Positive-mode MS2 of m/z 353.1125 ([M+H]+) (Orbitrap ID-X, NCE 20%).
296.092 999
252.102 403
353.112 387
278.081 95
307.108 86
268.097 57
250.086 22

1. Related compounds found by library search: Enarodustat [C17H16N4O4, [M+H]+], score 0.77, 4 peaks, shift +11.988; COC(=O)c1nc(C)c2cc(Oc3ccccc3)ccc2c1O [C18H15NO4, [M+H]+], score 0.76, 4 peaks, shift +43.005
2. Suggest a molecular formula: C19H16N2O5
3. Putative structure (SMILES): Cc1nc(C(=O)NCC(=O)O)c(O)c2ccc(Oc3ccccc3)cc12
4. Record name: Roxadustat
